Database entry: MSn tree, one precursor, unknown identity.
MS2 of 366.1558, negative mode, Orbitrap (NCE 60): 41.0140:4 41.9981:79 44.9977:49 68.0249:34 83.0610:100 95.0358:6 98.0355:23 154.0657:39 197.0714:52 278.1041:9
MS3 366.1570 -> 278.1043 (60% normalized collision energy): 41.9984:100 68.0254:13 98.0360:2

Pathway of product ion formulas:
C19H20N5O3- -(C4H8O2)-> C15H12N5O-
{"adduct": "[M+HCOO]-", "formula": "C18H19N5O", "smiles": "c1(-c2cncc(C(=O)NCc3ncnn3C(C)C)c2)ccccc1", "name": "5-phenyl-N-{[1-(propan-2-yl)-1H-1,2,4-triazol-5-yl]methyl}pyridine-3-carboxamide"}
